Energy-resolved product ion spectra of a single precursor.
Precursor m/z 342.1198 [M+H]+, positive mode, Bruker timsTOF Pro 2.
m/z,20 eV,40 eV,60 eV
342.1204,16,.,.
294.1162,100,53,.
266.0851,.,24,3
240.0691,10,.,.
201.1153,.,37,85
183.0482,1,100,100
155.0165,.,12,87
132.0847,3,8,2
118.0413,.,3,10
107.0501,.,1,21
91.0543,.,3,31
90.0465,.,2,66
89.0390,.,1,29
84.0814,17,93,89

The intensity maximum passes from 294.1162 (C15H20NO3S+) at low energy to 183.0482 (C9H11O2S+) at high energy.
- Identify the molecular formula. C16H23NO3S2
- Structure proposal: CCS(=O)(=O)c1cccc(CC(=O)N2CCCC2CSC)c1
- Best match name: 2-[3-(ethanesulfonyl)phenyl]-1-{2-[(methylsulfanyl)methyl]pyrrolidin-1-yl}ethan-1-one
